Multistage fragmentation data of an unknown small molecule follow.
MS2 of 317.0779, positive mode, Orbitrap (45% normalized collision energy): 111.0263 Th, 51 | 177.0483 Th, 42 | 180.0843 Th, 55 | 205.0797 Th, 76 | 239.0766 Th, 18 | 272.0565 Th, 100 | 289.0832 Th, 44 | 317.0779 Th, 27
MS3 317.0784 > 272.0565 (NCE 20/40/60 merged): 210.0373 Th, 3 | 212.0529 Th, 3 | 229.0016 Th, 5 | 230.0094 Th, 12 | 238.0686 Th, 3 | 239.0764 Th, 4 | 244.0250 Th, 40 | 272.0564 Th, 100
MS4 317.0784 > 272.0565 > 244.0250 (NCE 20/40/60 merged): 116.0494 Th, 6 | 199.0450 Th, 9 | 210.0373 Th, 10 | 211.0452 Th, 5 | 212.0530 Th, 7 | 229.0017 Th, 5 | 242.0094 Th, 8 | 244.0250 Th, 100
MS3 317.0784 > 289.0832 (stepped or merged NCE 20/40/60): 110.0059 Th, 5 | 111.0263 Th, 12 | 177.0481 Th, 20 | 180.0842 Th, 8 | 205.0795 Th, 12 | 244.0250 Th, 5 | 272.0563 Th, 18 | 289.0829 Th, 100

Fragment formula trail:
C16H17N2OS2+ -(CH3NO)-> C15H14NS2+ -(C2H4)-> C13H10NS2+
C16H17N2OS2+ -(CO)-> C15H17N2S2+
ADDUCT: [M+H]+
FORMULA: C16H16N2OS2
NAME: 12-methyl-14-(thiophen-2-yl)-8-thia-10,13-diazatricyclo[7.5.0.0,2,7]tetradeca-1(9),2(7),13-trien-11-one
SMILES: CC1N=C(c2cccs2)c2c(sc3c2CCCC3)NC1=O
